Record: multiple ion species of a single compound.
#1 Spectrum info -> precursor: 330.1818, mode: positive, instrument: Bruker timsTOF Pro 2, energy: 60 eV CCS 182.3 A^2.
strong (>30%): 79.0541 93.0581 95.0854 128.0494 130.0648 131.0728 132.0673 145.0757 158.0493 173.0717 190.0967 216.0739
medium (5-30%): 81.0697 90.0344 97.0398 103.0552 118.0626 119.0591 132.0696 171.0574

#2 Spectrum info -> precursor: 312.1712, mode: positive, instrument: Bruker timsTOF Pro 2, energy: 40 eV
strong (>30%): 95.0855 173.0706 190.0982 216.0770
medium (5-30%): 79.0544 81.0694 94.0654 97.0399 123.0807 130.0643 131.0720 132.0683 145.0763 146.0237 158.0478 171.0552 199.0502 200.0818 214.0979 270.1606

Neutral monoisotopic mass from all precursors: 329.1745 from 330.1818 as [M+H]+, 329.1745 from 312.1712 as [M+H-H2O]+.
1. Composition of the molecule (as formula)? C18H23N3O3
2. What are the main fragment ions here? from the [M+H-H2O]+ precursor, 216.0770 C11H10N3O2+; 190.0982 C10H12N3O+; 173.0706 C10H9N2O+; 145.0763 C9H9N2+; 95.0855 C7H11+
3. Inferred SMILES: Cc1c[nH]c(=O)n1-c1cccc(NC(=O)CC2(O)CCCCC2)c1
